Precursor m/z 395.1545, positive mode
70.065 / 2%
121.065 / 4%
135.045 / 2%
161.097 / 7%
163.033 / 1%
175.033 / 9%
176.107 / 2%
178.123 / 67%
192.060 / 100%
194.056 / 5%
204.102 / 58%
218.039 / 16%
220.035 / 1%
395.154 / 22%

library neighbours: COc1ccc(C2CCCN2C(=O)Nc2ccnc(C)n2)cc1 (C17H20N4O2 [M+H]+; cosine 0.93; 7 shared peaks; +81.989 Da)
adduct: [M+H]+
neutral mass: 394.1463
candidate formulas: C21H22N4O2S (+2.2 ppm), C16H23ClN8S (+4.4 ppm), C20H26O6S (+5.6 ppm); 144 CHNOPSFCl formulas within 10 ppm
formula: C21H22N4O2S
diagnostic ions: 70.065 = pyrrolinium (proline/pyrrolidine immonium)
smiles: O=C(NCc1nnc(-c2ccccc2)s1)N1CCCC1c1ccccc1OC
name: 2-(2-methoxyphenyl)-N-[(5-phenyl-1,3,4-thiadiazol-2-yl)methyl]pyrrolidine-1-carboxamide
instrument: Bruker timsTOF Pro 2
collision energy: 20 eV
ccs: 196.8
